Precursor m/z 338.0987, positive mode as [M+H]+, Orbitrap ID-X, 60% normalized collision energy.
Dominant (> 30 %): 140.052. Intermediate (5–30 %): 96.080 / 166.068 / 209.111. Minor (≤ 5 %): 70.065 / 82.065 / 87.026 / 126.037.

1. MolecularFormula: C15H19N3O2S2
2. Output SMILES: Cc1nc(C2CCCN(Cc3nc(C(=O)O)cs3)C2)sc1C
